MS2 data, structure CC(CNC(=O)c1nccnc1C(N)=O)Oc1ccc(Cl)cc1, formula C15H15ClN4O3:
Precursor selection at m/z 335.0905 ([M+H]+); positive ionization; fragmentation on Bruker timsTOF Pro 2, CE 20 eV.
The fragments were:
strong (>30%): 190.062 [C9H8N3O2+] 318.065 [C15H13ClN3O3+]
medium (5-30%): 146.072 [C8H8N3+] 169.042 [C9H10ClO+] 186.068 [C9H13ClNO+] 207.089 274.075 [C14H13ClN3O+] 335.091 [C15H16ClN4O3+]
weak (<5%): 150.030 [C6H4N3O2+] 162.030 [C7H4N3O2+] 163.050 [C8H7N2O2+]
Collision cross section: 169.3
